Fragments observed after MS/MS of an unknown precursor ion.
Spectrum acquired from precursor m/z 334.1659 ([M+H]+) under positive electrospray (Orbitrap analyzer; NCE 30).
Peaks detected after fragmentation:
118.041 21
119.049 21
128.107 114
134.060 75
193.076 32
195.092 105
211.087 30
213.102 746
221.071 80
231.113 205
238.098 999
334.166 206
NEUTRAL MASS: 333.1590
FRAGMENTS: 238.098 C14H12N3O+; 221.071 C14H9N2O+; 213.102 C13H13N2O+; 195.092 C13H11N2+; 134.060 C8H8NO+
FORMULA: C19H19N5O
RDBE: 13
SMILES: Cc1cc(C)n(Cc2cccc(C(=O)NN=Cc3cccnc3)c2)n1
